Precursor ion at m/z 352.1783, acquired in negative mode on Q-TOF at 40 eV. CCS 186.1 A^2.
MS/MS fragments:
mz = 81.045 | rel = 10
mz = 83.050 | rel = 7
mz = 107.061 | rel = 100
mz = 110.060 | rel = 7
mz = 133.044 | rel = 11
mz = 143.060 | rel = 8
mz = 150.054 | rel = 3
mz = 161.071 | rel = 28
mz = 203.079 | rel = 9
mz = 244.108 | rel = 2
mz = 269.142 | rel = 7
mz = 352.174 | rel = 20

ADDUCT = [M-H]-
NEUTRAL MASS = 353.1852
FRAGMENTS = 269.142 C15H17N4O-, 161.071 C9H9N2O-, 143.060 C9H7N2-, 110.060 C6H8NO-, 107.061 C6H7N2-, 83.050 C5H7O-, 81.045 C4H5N2-
FORMULA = C19H23N5O2
RDBE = 11
SMILES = Cc1ncccc1NC(=O)C1CCC(=O)N(C2CC2)C1c1nccn1C
